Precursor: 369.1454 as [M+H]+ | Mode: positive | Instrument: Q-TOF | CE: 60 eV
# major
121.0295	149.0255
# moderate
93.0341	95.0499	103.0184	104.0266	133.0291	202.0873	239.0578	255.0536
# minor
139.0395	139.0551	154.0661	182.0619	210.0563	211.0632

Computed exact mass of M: 368.1372. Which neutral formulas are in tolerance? C20H20N2O5 (+2.4 ppm), C10H18F6N6O2 (-3.9 ppm), C23H25ClS (+4.3 ppm); 99 CHNOPSFCl formulas within 10 ppm. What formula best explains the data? C20H20N2O5. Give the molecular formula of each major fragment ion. 202.0873 C12H12NO2+; 149.0255 C8H5O3+; 133.0291 C8H5O2+; 121.0295 C7H5O2+; 104.0266 C7H4O+; 103.0184 C7H3O+; 95.0499 C6H7O+; 93.0341 C6H5O+. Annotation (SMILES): COc1ccc(C(=O)N2CCCC2)cc1NC(=O)c1ccc(C(=O)O)cc1.
